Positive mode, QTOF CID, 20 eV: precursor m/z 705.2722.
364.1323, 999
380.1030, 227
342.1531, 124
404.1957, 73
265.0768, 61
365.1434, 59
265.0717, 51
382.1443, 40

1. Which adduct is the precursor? [2M+Na]+
2. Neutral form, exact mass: 341.1427
3. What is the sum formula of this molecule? C20H20FNO3
4. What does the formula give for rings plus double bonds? 11
